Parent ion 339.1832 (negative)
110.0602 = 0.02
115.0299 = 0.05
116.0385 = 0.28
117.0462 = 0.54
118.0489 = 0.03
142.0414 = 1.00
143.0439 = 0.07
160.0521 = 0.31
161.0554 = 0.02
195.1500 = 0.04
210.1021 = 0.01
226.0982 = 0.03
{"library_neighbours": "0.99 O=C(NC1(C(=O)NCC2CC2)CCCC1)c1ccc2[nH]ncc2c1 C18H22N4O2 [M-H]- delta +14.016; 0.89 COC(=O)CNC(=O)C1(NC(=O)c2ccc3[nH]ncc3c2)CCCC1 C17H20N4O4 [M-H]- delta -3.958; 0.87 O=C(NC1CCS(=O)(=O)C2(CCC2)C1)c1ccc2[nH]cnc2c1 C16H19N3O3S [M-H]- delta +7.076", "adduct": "[M-H]-", "neutral_mass": "340.1899", "formula": "C19H24N4O2", "fragments": "160.0521 C8H6N3O-, 142.0414 C8H4N3-, 117.0462 C7H5N2-", "smiles": "CC(NC(=O)C1(NC(=O)c2ccc3[nH]ncc3c2)CCCC1)C1CC1", "instrument": "Bruker timsTOF Pro 2", "collision_energy": "60 eV", "ccs": "193.1"}
